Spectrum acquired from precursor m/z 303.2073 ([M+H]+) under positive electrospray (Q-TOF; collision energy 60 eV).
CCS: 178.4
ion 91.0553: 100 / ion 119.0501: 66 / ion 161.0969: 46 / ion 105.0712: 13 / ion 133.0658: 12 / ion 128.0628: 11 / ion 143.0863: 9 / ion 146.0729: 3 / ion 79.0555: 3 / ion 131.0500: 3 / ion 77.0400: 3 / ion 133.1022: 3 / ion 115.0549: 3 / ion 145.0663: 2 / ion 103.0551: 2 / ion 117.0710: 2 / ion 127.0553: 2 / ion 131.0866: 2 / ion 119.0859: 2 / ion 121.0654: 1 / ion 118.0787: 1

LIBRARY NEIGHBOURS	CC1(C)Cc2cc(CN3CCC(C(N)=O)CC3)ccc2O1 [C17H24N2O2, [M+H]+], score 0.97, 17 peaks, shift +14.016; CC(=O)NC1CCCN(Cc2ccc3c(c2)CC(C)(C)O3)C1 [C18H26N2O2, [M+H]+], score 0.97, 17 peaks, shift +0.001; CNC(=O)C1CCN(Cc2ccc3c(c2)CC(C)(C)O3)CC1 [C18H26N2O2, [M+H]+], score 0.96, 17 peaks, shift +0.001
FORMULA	C18H26N2O2
GROUPS	amide, tertiary amine, benzene ring, piperidine
SMILES	C(C)(=O)NC1CCN(Cc2ccc3c(c2)CC(C)(C)O3)CC1
NAME	N-{1-[(2,2-dimethyl-2,3-dihydro-1-benzofuran-5-yl)methyl]piperidin-4-yl}acetamide
